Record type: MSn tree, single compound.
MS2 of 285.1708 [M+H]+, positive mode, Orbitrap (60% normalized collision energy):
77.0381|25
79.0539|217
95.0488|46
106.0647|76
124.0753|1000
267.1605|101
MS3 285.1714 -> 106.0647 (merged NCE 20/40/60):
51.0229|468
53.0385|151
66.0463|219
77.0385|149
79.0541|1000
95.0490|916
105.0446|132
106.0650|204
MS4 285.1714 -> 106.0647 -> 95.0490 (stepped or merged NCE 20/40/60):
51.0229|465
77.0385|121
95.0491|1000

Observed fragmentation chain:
C16H21N4O+ -(C9H13N3O)-> C7H8N+
1. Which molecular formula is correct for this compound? C16H20N4O
2. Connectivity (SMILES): CCc1ccnc(C(=O)Nc2cc(C3CCCC3)[nH]n2)c1
